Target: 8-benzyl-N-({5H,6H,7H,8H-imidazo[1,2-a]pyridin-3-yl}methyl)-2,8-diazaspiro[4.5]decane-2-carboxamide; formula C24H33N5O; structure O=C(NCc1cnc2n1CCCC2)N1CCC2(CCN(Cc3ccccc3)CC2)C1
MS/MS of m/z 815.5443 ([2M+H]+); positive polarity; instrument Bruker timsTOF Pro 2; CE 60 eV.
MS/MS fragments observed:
- >30%: 408.2740 [C24H34N5O+]
- 5-30%: 123.0924 [C7H11N2+] / 178.1005
- <5%: 135.0945 / 274.1926 [C16H24N3O+]
CCS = 284.1
